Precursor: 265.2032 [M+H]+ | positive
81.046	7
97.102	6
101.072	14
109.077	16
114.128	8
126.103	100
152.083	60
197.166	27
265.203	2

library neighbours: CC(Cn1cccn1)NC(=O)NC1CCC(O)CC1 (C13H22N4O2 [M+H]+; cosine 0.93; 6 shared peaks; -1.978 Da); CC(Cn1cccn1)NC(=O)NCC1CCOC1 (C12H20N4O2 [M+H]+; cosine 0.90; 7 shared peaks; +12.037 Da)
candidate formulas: C11H25FN4O2 (-0.9 ppm), C12H29N2O2P (-2.8 ppm), C14H24N4O (+3.5 ppm), C7H21FN10 (+9.3 ppm); 7 CHNOPSFCl formulas within 10 ppm
formula: C14H24N4O
fragments: 197.166 C11H21N2O+; 152.083 C7H10N3O+; 126.103 C6H12N3+; 114.128 C7H16N+; 109.077 C6H9N2+; 101.072 C4H9N2O+; 97.102 C7H13+; 81.046 C4H5N2+
smiles: CC(Cn1cccn1)NC(=O)NC1CCCCC1C
instrument: Bruker timsTOF Pro 2
collision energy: stepped 20/40/60 eV
